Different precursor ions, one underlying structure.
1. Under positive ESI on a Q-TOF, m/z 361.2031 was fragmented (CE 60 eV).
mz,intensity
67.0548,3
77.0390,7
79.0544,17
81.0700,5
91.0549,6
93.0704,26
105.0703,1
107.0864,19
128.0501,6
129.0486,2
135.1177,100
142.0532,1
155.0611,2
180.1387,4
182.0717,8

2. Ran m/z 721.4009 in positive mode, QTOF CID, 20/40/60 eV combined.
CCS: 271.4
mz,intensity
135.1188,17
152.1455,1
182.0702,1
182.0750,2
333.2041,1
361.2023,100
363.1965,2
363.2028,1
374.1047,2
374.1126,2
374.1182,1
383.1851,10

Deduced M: 360.1958 from 361.2031 as [M+H]+; 360.1968 from 721.4009 as [2M+H]+.
- What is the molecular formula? C22H24N4O
- Major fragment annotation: from the [M+H]+ precursor, 182.0717 C11H8N3+; 135.1177 C10H15+; 107.0864 C8H11+; 93.0704 C7H9+; 79.0544 C6H7+
- In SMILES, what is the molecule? N#Cc1cccc(-c2c[nH]c(CNC(=O)C34CC5CC(CC(C5)C3)C4)n2)c1
- Name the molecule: N-{[4-(3-cyanophenyl)-1H-imidazol-2-yl]methyl}adamantane-1-carboxamide
